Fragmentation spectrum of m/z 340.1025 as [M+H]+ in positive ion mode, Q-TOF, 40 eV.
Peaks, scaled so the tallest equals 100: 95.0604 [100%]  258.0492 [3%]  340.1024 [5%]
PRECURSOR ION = C14H13F3N5O2+
FORMULA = C14H12F3N5O2
SMILES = Cn1ccnc1Cn1c(=O)c2ccc(C(F)(F)F)nc2n(C)c1=O
